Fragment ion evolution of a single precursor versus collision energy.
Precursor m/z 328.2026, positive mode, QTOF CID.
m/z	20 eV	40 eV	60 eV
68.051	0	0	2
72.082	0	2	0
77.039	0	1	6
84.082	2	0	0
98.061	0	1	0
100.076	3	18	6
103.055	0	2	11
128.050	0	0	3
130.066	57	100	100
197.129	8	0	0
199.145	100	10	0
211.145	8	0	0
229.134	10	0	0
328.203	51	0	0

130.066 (C9H8N+) becomes the base peak at high energy, while 199.145 (C10H19N2O2+) holds that role at low energy.
{"adduct": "[M+H]+", "fragments": "229.134 C14H17N2O+, 199.145 C10H19N2O2+, 130.066 C9H8N+, 100.076 C5H10NO+", "formula": "C19H25N3O2", "smiles": "COC1CC(C(=O)N2CCCC2)N(Cc2cccc3cc[nH]c23)C1"}
